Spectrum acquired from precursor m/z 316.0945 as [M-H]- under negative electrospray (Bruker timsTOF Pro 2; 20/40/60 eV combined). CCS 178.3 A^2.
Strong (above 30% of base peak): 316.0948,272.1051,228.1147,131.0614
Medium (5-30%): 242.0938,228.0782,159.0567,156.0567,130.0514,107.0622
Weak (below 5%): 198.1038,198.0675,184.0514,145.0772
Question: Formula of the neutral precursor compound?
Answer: C15H15N3O5
Question: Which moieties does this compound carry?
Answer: carboxylic acid, amide, pyridine, morpholine, pyrimidine
Question: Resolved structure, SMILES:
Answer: O=C(O)C1CN(C(=O)c2cnc3cc(C)ccn3c2=O)CCO1
Question: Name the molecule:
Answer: 4-{8-methyl-4-oxo-4H-pyrido[1,2-a]pyrimidine-3-carbonyl}morpholine-2-carboxylic acid
